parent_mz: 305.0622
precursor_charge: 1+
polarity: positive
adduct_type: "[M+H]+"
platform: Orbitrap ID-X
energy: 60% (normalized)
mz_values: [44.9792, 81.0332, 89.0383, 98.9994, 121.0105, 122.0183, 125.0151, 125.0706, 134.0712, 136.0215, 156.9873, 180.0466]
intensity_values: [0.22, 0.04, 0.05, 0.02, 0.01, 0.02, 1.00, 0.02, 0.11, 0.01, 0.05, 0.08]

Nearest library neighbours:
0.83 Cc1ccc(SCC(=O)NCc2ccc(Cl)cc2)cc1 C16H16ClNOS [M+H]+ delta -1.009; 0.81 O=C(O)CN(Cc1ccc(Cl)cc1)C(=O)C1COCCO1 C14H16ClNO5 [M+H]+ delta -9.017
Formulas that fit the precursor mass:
C14H13ClN4S (-0.1 ppm), C14H12F4OS (+1.4 ppm), C12H15ClFN2O2P (+1.8 ppm), C19H9FO3 (+4.4 ppm); 35 CHNOPSFCl formulas within 5 ppm
Top-ranked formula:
C14H13ClN4S
Do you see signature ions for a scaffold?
125.0151 = chlorobenzyl
Give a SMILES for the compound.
C(Sc1nnc2nc(C)cc(C)n12)c1ccccc1Cl
